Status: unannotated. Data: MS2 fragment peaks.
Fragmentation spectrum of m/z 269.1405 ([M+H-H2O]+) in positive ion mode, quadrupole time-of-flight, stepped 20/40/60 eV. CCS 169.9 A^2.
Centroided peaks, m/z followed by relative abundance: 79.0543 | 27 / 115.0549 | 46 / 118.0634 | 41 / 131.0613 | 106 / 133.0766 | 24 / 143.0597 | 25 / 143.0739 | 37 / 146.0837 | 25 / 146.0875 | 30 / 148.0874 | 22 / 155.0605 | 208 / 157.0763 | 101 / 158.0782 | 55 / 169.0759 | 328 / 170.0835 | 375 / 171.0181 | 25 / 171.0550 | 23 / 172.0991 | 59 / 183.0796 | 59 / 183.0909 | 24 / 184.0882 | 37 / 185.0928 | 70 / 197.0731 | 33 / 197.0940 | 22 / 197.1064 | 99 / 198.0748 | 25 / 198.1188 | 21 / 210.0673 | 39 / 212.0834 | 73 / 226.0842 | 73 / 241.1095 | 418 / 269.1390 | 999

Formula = C15H18N4O2
Groups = amide, methoxy, aniline nitrogen, benzene ring
Smiles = CCNc1cc(C)ccc1NC(=O)c1ccc(OC)nn1
